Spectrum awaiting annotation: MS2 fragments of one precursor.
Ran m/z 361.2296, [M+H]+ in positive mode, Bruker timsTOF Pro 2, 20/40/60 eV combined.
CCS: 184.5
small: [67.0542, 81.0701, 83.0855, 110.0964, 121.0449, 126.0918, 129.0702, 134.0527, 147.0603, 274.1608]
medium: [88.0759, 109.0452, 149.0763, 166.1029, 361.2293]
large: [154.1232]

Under [M+H]+, neutral M equals 361.2296 - 1.0073 = 360.2223 Da.
Elemental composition C21H29FN2O2 (+2.8 ppm, RDBE 8), picked from 29 formulas within 10 ppm.
Consistent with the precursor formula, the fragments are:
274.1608 C17H21FNO+, loss of morpholine (C4H9NO)
166.1029 C10H13FN+, loss of C11H17NO2
154.1232 C9H16NO+, loss of C12H14FNO
149.0763 C10H10F+, loss of C11H20N2O2
109.0452 C7H6F+, loss of C14H24N2O2; fluorobenzyl
88.0759 C4H10NO+, loss of C17H20FNO
Fragment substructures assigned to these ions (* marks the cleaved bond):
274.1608 *C1(CC(=O)NCC2(c3cccc(F)c3)CC2)CCCC1
166.1029 *NCC1(c2cccc(F)c2)CC1
154.1232 *C1(N2CCOCC2)CCCC1
149.0763 *CC1(c2cccc(F)c2)CC1
Spectrum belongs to N-{[1-(3-fluorophenyl)cyclopropyl]methyl}-2-[1-(morpholin-4-yl)cyclopentyl]acetamide (C21H29FN2O2); structure given as O=C(CC1(N2CCOCC2)CCCC1)NCC1(c2cccc(F)c2)CC1.
